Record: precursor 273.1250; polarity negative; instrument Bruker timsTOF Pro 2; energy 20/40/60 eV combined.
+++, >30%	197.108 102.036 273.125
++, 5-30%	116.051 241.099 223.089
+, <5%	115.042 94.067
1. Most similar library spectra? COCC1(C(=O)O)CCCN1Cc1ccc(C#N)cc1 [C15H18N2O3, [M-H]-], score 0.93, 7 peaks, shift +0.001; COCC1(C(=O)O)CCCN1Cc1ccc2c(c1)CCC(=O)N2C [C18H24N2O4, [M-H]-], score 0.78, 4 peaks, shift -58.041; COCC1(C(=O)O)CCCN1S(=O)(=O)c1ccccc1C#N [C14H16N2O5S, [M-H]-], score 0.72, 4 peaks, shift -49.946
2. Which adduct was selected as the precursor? [M-H]-
3. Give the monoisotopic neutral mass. 274.1317
4. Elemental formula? C15H18N2O3
5. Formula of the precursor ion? C15H17N2O3-
6. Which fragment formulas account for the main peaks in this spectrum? 241.099 C14H13N2O2-, 223.089 C14H11N2O-, 197.108 C13H13N2-, 116.051 C8H6N-, 102.036 C7H4N-
7. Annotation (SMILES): COCC1(C(=O)O)CCCN1Cc1cccc(C#N)c1
8. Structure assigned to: 1-[(3-cyanophenyl)methyl]-2-(methoxymethyl)pyrrolidine-2-carboxylic acid
